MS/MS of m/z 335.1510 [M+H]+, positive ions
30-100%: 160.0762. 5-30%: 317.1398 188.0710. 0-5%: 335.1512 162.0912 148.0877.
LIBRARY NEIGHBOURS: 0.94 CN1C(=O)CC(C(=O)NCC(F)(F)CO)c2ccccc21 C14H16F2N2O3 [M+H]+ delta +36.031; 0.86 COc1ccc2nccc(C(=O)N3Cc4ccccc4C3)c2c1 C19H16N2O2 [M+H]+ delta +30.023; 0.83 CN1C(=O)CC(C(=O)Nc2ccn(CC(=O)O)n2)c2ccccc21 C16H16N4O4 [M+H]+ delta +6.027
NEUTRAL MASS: 334.1430
CANDIDATE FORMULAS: C19H18N4O2 (+2.2 ppm), C11H19F5N4O2 (+2.7 ppm), C9H24FN4O6P (+5.9 ppm), C12H23N4O5P (+9.3 ppm); 57 CHNOPSFCl formulas within 10 ppm
FORMULA: C19H18N4O2
NEUTRAL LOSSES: H2O (water) to 317.1398
SMILES: N#Cc1ccc(NC)c(NC(=O)Cc2c[nH]c3ccc(OC)cc23)c1
INSTRUMENT: Bruker timsTOF Pro 2
COLLISION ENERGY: 20 eV
CCS: 183.8
